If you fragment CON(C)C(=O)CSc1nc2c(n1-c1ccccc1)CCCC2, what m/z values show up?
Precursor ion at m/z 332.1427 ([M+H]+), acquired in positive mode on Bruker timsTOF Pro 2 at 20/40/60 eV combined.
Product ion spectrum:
67.055 5
91.055 10
126.038 7
135.093 22
169.079 5
170.096 36
182.085 10
183.091 6
187.033 4
199.123 5
201.049 13
202.060 6
209.108 6
210.115 8
211.124 29
229.080 74
243.095 43
271.090 93
273.089 7
332.143 100
